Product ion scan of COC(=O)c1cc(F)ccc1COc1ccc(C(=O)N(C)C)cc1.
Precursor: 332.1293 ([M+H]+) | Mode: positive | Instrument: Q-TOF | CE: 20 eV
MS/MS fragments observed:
++ (5–30 %): [332.1306 [C18H19FNO4+],166.0873,255.0462 [C15H8FO3+]]
+++ (> 30 %): [167.0514 [C9H8FO2+]]
Ion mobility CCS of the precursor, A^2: 179.8
